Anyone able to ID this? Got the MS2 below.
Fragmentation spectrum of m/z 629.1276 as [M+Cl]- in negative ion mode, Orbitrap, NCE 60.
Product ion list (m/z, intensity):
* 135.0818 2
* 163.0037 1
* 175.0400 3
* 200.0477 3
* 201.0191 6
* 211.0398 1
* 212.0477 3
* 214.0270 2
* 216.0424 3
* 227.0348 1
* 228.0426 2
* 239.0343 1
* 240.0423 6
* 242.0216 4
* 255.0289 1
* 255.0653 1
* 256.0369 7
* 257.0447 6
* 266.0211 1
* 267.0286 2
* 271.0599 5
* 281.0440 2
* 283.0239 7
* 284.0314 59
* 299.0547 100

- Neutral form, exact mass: 594.1585
- What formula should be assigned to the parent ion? C27H30ClO15-
- Interpreted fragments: 283.0239 C15H7O6-; 257.0447 C14H9O5-; 256.0369 C14H8O5-
- What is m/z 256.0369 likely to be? C14H8O5-
- m/z 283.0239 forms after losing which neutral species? C12H23ClO9
- State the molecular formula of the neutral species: C27H30O15
- What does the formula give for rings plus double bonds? 13
- What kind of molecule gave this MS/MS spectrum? Phenylpropanoids and polyketides > Coumarins and derivatives > Coumarin glycosides
- Anyone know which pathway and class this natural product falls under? Shikimates and Phenylpropanoids; Coumarins; Simple coumarins
- Key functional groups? phenol; alcohol; methoxy; glycoside; benzene ring
- Propose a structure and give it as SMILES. COc1cc(OC2OC(COC3OCC(O)(CO)C3O)C(O)C(O)C2O)c2c(-c3ccc(O)c(O)c3)cc(=O)oc2c1
- The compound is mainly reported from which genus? Hintonia
